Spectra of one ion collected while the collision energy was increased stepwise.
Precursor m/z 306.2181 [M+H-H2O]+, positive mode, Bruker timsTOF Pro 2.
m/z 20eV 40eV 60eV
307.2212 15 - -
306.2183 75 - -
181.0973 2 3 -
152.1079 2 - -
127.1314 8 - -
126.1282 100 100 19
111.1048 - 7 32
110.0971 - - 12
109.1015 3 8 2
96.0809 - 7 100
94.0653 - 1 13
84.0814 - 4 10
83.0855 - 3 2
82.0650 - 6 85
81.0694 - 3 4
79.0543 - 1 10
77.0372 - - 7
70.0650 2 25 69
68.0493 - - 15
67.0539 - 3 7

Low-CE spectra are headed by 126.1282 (C8H16N+); high-CE spectra are headed by 96.0809 (C6H10N+).
Fragments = 126.1282 C8H16N+, 111.1048 C7H13N+, 110.0971 C7H12N+, 96.0809 C6H10N+, 94.0653 C6H8N+, 82.0650 C5H8N+, 79.0543 C6H7+, 70.0650 C4H8N+
Formula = C17H29N3O3
Name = N-[3-(3,5-dimethyl-1,2-oxazol-4-yl)propyl]-2,2,6,6-tetramethylmorpholine-4-carboxamide
Smiles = Cc1noc(C)c1CCCNC(=O)N1CC(C)(C)OC(C)(C)C1
